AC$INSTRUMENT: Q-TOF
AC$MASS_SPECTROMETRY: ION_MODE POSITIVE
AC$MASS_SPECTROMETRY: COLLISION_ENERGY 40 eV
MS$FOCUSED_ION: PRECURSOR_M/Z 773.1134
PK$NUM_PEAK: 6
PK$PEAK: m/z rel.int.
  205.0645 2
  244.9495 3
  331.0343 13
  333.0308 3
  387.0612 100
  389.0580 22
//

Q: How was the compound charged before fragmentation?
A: [2M+H]+
Q: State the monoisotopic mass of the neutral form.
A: 386.0526
Q: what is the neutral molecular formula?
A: C16H19ClN2O3S2
Q: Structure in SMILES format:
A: CCC(=O)N1CCC(NS(=O)(=O)c2c(C)sc3ccc(Cl)cc23)C1
